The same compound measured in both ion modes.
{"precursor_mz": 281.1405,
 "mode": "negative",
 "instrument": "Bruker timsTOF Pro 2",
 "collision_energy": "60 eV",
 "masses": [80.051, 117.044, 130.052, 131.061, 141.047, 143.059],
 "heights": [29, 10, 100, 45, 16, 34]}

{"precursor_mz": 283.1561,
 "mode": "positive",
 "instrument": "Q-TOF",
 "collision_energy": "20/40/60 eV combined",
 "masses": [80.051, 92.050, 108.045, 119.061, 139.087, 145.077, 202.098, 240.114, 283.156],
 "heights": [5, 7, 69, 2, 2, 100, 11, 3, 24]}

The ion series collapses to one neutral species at 282.1478 from 281.1405 as [M-H]-; 282.1488 from 283.1561 as [M+H]+.
1. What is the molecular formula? C16H18N4O
2. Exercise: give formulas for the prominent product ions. from the [M+H]+ precursor, 202.098 C11H12N3O+; 145.077 C9H9N2+; 108.045 C6H6NO+; 92.050 C6H6N+; 80.051 C5H6N+
3. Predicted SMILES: CN(CCc1nc2ccccc2[nH]1)C(=O)c1cccn1C
